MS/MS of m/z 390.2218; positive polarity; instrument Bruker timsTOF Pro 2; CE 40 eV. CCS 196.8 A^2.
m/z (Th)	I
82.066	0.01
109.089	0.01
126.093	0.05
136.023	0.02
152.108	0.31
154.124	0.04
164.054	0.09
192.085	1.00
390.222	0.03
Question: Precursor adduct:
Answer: [M+H]+
Question: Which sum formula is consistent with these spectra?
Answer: C21H31N3O2S
Question: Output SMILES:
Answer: O=C(NC1CCN(C2CCOC2)CC1)C(c1ccccc1)N1CCSCC1
